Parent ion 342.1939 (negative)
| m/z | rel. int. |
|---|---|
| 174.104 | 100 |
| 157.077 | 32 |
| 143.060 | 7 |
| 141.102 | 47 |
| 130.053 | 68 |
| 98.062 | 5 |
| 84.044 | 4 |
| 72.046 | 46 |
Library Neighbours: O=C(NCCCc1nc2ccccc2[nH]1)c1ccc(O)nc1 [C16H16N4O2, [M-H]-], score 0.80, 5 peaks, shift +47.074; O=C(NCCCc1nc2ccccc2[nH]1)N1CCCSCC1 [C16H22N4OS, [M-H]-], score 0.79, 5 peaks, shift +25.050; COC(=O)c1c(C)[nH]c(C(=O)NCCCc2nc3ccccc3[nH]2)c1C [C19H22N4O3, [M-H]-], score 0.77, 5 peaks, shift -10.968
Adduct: [M-H]-
Neutral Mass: 343.2008
Formula: C18H25N5O2
Smiles: CNC(=O)C1CCCN(C(=O)NCCCc2nc3ccccc3[nH]2)C1
Name: N1-[3-(1H-1,3-benzodiazol-2-yl)propyl]-N3-methylpiperidine-1,3-dicarboxamide
Instrument: Bruker timsTOF Pro 2
Collision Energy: 60 eV
Ccs: 180.3
